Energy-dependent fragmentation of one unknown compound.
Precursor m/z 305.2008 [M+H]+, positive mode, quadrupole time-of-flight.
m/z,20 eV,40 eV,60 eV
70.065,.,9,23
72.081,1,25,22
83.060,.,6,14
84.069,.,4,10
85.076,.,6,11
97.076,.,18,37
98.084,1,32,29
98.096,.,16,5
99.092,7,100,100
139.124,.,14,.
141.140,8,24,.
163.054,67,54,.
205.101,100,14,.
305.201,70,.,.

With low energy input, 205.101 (C8H17N2O2S+) is the prominent product ion; with high energy input, 99.092 (C5H11N2+) is.
formula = C13H28N4O2S
smiles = CC(C)CN1CCN(S(=O)(=O)N2CCN(C)CC2)CC1
name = 1-[(4-methylpiperazin-1-yl)sulfonyl]-4-(2-methylpropyl)piperazine
